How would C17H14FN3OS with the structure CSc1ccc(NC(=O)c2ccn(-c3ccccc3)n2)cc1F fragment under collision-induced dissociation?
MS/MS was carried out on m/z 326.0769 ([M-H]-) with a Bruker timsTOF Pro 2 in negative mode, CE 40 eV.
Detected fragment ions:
Ion m/z: 167.9925 143.0622 311.0536 92.0506 139.9977 116.0511
I: 100 64 46 23 4 3
label: [C7H3FNOS-] - [C16H10FN3OS-] [C6H6N-] [C6H3FNS-] -
